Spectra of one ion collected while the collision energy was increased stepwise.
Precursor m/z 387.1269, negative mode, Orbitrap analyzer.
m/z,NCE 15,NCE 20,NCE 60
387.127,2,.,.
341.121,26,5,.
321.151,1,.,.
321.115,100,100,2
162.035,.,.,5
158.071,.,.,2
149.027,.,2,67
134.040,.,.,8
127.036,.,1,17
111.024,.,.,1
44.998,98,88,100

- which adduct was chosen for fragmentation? [M+HCOO]-
- What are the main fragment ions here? 341.121 C18H15F2N4O-, 321.115 C18H14FN4O-
- Molecular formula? C18H16F2N4O
- Structure, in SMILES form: Cn1cc(-c2cc(CNC(=O)Cc3ccc(F)cc3F)ccn2)cn1
